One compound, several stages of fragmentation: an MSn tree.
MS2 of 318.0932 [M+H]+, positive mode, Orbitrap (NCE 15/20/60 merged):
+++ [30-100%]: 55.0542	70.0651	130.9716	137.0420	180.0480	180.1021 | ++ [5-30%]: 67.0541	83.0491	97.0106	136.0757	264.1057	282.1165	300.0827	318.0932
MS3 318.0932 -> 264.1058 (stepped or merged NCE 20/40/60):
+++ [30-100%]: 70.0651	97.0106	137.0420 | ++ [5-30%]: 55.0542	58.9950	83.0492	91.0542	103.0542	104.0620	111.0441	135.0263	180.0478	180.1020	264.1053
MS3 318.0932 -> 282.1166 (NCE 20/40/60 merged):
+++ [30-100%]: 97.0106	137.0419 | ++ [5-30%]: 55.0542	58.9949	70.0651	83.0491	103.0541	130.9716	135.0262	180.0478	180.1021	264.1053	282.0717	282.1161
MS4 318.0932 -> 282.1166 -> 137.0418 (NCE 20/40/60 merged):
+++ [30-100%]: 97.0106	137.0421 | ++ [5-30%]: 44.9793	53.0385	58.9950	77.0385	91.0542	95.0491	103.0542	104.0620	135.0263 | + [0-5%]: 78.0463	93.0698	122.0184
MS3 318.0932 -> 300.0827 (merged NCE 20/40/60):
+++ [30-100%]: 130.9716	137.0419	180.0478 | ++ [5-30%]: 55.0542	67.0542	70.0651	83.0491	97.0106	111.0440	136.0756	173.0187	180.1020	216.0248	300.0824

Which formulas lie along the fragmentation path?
C14H21ClNO3S+ -(ClH3O)-> C14H18NO2S+
C14H21ClNO3S+ -(ClH)-> C14H20NO3S+ -(C6H11NO3)-> C8H9S+
C14H21ClNO3S+ -(H2O)-> C14H19ClNO2S+
1. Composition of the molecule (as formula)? C14H20ClNO3S
2. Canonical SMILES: O=C(NCCCCc1ccc(Cl)s1)C(O)C1(O)CCC1
